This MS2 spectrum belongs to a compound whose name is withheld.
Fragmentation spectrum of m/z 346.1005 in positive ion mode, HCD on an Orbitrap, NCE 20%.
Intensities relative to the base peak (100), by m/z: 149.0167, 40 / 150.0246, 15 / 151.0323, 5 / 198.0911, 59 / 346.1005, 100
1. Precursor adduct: [M+H]+
2. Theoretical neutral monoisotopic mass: 345.0936
3. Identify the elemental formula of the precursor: C20H16N3OS+
4. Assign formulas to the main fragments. 198.0911 C13H12NO+; 150.0246 C7H6N2S+; 149.0167 C7H5N2S+
5. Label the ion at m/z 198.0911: C13H12NO+
6. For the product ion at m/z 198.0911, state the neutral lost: C7H4N2S
7. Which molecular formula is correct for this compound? C20H15N3OS
8. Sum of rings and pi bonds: 15
9. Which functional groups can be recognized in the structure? benzene ring, thiazole
10. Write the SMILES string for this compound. C(=NNc1nc2ccccc2s1)c1cccc(Oc2ccccc2)c1
